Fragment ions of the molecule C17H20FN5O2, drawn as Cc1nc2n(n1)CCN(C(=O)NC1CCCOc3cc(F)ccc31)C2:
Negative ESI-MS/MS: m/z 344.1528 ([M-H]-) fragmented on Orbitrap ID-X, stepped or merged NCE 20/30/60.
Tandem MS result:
m=82.041 h=0.17, m=95.049 h=0.36, m=96.057 h=0.08, m=110.072 h=0.03, m=111.025 h=0.18, m=127.039 h=0.02, m=135.067 h=0.06, m=137.083 h=1.00, m=163.056 h=0.03, m=206.062 h=0.09, m=344.152 h=0.15.
